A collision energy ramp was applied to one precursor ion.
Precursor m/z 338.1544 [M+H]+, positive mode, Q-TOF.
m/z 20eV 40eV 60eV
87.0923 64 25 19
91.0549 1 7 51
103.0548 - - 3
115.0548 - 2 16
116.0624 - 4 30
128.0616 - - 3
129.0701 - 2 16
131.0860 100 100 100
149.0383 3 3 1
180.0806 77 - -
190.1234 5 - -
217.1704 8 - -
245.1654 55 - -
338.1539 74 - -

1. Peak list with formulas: 245.1654 C15H21N2O+; 180.0806 C13H10N+; 131.0860 C10H11+; 129.0701 C10H9+; 116.0624 C9H8+; 115.0548 C9H7+; 91.0549 C7H7+; 87.0923 C4H11N2+
2. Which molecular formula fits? C16H23N3O3S
3. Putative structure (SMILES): CNS(=O)(=O)N1CCN(C(=O)Cc2ccc3c(c2)CCC3)CC1
